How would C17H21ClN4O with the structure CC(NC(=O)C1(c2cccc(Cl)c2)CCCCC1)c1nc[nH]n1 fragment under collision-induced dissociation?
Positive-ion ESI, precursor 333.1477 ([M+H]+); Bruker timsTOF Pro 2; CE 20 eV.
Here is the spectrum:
333.1483|43%[C17H22ClN4O+] 193.0784|100%[C12H14Cl+] 125.0161|12%[C7H6Cl+] 113.0824|7%[C4H9N4+] 96.0562|8%[C4H6N3+]
